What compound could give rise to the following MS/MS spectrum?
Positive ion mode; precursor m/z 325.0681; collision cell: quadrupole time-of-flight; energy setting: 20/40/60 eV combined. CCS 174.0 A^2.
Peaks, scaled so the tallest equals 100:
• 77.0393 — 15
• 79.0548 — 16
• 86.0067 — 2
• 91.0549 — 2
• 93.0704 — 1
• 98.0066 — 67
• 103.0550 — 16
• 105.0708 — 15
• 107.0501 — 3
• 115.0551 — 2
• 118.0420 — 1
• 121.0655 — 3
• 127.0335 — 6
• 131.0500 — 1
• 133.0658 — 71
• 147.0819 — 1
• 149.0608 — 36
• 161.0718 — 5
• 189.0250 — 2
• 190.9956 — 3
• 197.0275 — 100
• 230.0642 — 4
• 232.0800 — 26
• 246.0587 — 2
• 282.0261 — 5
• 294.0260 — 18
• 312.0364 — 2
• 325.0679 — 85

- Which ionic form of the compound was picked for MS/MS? [M+H]+
- Exact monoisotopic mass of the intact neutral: 324.0602
- Annotated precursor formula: C14H17N2O3S2+
- What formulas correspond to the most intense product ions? 197.0275 C9H9O3S+; 133.0658 C9H9O+; 98.0066 C4H4NS+
- What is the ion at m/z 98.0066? C4H4NS+
- Proposed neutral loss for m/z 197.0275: C5H8N2S
- Telltale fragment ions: 77.0393 = phenyl
- Based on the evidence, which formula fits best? C14H16N2O3S2
- What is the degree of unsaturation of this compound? 8
- Identify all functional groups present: sulfonamide, benzene ring, thiazole
- SMILES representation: CC1Cc2cc(S(=O)(=O)N(C)Cc3nccs3)ccc2O1
